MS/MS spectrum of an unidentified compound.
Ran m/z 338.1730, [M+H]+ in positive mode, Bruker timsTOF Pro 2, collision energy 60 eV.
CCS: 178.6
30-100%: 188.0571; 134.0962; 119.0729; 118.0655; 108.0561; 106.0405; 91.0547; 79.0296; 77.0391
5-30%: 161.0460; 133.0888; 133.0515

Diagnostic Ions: 91.0547 = benzyl/tropylium; 77.0391 = phenyl
Formula: C17H19N7O
Smiles: CN(C)c1cccc(CNC(=O)Nc2cnn(-c3ncccn3)c2)c1
